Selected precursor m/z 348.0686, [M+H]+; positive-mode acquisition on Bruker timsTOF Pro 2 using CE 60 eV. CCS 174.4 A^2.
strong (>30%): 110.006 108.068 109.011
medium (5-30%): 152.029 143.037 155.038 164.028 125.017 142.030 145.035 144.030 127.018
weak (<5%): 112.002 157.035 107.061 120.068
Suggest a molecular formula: C15H14ClN5OS
Q: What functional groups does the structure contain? amide; aniline nitrogen; benzene ring; thiophene; aryl chloride
Canonical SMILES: CC(=O)Nc1ccc(Cl)c(NCc2nc(-c3cccs3)n[nH]2)c1
